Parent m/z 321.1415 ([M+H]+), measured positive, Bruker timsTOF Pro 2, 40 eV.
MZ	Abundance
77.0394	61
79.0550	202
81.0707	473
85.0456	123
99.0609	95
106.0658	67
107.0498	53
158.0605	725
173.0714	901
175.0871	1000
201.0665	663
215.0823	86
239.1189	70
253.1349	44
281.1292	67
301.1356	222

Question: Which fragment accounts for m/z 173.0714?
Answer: C10H9N2O+
Question: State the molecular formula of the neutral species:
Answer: C17H18F2N2O2
Question: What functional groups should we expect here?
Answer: amide; benzene ring
Question: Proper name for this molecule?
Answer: 2-(2,2-difluorocyclopentyl)-N-[3-(4-methyl-1,3-oxazol-2-yl)phenyl]acetamide
Question: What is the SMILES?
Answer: O=C(CC1CCCC1(F)F)Nc1cccc(-c2nc(C)co2)c1
